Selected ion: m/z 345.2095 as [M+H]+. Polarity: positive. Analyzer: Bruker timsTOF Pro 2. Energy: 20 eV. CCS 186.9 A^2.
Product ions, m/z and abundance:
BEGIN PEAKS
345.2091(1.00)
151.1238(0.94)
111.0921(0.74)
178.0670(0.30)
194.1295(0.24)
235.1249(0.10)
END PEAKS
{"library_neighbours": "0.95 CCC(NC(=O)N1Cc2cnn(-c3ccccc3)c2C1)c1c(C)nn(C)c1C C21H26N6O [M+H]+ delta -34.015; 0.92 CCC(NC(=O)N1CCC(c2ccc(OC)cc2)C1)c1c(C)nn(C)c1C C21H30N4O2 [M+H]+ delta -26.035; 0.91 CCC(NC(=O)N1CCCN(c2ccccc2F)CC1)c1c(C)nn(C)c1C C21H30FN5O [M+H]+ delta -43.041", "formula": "C19H25FN4O", "name": "6-fluoro-N-[1-(1,3,5-trimethyl-1H-pyrazol-4-yl)propyl]-1,2,3,4-tetrahydroisoquinoline-2-carboxamide", "smiles": "CCC(NC(=O)N1CCc2cc(F)ccc2C1)c1c(C)nn(C)c1C"}
